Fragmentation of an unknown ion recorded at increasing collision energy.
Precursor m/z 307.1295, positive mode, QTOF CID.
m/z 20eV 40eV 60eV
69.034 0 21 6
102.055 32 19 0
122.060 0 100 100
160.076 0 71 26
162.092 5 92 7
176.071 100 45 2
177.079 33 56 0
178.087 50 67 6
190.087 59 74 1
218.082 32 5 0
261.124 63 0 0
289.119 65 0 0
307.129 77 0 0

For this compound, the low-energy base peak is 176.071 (C10H10NO2+) and the high-energy base peak is 122.060 (C7H8NO+).
Question: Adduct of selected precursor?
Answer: [M+H]+
Question: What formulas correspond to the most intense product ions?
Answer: 289.119 C15H17N2O4+; 261.124 C14H17N2O3+; 218.082 C12H12NO3+; 190.087 C11H12NO2+; 178.087 C10H12NO2+; 177.079 C10H11NO2+; 176.071 C10H10NO2+; 162.092 C10H12NO+
Question: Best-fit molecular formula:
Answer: C15H18N2O5
Question: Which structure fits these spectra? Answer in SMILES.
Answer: CN(CC(=O)O)C(=O)COc1ccc(N2CCCC2=O)cc1
